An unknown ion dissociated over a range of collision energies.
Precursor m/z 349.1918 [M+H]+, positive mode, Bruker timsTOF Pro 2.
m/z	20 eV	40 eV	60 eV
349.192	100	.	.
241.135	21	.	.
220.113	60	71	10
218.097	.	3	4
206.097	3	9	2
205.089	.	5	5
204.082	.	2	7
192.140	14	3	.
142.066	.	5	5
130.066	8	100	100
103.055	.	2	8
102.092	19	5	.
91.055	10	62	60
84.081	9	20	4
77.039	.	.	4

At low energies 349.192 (C22H25N2O2+) dominates the spectrum; 130.066 (C9H8N+) does so at high energies.
fragments	241.135 C15H17N2O+, 192.140 C12H18NO+, 130.066 C9H8N+, 102.092 C5H12NO+, 91.055 C7H7+, 84.081 C5H10N+
formula	C22H24N2O2
smiles	O=C(Cc1c[nH]c2ccccc12)N1CCC(OCc2ccccc2)CC1
